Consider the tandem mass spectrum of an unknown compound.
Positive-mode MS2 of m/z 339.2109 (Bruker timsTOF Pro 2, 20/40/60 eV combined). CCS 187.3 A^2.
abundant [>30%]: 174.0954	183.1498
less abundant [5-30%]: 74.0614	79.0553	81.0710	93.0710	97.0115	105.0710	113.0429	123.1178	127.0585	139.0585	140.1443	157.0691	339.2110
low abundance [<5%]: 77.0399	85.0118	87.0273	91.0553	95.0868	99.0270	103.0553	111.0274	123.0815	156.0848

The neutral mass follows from [M+H]+ as 339.2109 - 1.0073 = 338.2036 Da.
Entry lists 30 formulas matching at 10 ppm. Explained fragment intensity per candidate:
C15H31FN2O3S -0.9 ppm, 82%
C18H30N2O2S +2.4 ppm, 100%
C11H27FN8OS +7.0 ppm, 93%
best_formula=C18H30N2O2S ppm_error=+2.4 rdbe=5
Here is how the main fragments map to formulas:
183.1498 C10H19N2O+, loss of C8H12OS
174.0954 C8H16NOS+, loss of C10H15NO
157.0691 C8H13OS+, loss of C10H18N2O
139.0585 C8H11S+, loss of C10H20N2O2
123.1178 C9H15+, loss of C9H16N2O2S
105.0710 C8H9+, loss of C10H22N2O2S
97.0115 C5H5S+, loss of C13H26N2O2
81.0710 C6H9+, loss of C12H22N2O2S
74.0614 C3H8NO+, loss of C15H23NOS
Verdict: O=C(NC1CCCC(C2CC2)C1)NC1CCOC2(CCSC2)C1 (formula C18H30N2O2S).
